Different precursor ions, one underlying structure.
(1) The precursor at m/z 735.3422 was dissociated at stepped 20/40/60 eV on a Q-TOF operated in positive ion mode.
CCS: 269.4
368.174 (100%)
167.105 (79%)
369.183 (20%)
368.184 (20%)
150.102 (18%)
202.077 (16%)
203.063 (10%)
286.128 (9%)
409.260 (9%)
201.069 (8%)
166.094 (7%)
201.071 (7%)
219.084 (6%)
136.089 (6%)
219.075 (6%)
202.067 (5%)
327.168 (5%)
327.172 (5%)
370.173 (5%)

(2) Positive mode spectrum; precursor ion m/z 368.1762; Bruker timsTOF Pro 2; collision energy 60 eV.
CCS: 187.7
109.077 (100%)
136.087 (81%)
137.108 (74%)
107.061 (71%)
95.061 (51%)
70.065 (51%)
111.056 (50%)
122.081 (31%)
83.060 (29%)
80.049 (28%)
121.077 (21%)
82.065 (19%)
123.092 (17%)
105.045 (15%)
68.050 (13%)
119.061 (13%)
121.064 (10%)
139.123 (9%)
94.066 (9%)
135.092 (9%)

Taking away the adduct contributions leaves 367.1675 from 735.3422 as [2M+H]+; 367.1689 from 368.1762 as [M+H]+.
- What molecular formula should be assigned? C16H25N5O3S
- What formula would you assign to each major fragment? from the [2M+H]+ precursor, 368.174 C16H26N5O3S+; 150.102 C8H12N3+
- Report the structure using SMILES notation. CCc1nn(C)c(CC)c1S(=O)(=O)N1CCOC(c2cnn(C)c2)C1
